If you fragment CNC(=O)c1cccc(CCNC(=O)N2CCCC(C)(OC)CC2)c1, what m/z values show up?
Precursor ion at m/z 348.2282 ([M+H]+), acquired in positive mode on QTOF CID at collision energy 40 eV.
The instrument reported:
|Mass|Relative|ion|
|:-:|:-:|:-:|
|83.0857|147|C6H11+|
|93.0704|168|C7H9+|
|95.0861|764|C7H11+|
|96.0812|136|C6H10N+|
|110.0976|713|C7H12N+|
|112.1132|774|C7H14N+|
|131.0507|208|C9H7O+|
|138.0925|245|C8H12NO+|
|148.0763|559|C9H10NO+|
|162.0926|999|C10H12NO+|
|174.0554|604|C10H8NO2+|
|205.0974|729|C11H13N2O2+|
CCS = 270.6
